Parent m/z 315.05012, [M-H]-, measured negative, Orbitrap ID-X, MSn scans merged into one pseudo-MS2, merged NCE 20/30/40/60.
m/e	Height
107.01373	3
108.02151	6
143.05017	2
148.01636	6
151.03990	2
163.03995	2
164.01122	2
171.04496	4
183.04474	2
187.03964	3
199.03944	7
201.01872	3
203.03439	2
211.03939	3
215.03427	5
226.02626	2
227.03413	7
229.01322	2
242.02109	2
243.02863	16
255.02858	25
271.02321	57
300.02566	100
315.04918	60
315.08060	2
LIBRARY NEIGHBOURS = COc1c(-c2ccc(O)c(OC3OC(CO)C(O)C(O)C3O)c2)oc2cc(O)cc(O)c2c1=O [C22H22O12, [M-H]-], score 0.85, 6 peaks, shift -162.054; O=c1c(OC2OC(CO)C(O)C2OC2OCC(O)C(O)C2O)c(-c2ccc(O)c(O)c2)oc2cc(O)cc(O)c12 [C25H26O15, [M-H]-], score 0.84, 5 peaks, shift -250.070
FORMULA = C16H12O7
NEUTRAL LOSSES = CH3 (a methyl radical) to 300.02566
CLASS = Flavonoids / O-methylated flavonoids
NP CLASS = Shikimates and Phenylpropanoids > Flavonoids > Flavonols
SMILES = COc1c(-c2ccc(O)c(O)c2)oc2cc(O)cc(O)c2c1=O
NAME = 3-O-Methylquercetin
MAIN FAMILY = Asteraceae
